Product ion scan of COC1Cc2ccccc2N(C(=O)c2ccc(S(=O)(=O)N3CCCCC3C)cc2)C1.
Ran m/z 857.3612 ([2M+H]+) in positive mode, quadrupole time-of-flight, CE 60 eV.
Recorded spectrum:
s (>30%): 266.085
m (5-30%): 132.081	202.123	429.184
w (<5%): 105.034
